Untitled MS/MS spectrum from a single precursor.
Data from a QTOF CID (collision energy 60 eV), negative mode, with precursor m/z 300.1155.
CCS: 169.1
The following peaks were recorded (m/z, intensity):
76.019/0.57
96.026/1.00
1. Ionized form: [M-H]-
2. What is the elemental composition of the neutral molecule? C16H16FN3O2
3. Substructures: amide, pyridine, aryl fluoride
4. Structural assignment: O=C(NC1CCCOC1c1ccncc1)c1ccncc1F
